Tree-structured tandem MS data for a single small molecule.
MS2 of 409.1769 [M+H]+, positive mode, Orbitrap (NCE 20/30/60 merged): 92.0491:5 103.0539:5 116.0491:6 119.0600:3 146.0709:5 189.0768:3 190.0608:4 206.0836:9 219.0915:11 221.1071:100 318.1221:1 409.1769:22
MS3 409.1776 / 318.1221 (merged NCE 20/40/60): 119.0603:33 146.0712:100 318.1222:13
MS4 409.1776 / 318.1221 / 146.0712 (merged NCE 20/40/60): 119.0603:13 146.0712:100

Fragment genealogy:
C24H21N6O+, minus C7H7 gives C17H14N6O+, minus C9H6N3O gives C8H8N3+
- Formula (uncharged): C24H20N6O
- Write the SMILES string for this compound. O=C(NC(Cc1ccccc1)c1nc2ccccc2[nH]1)c1cc(-c2ccccn2)n[nH]1
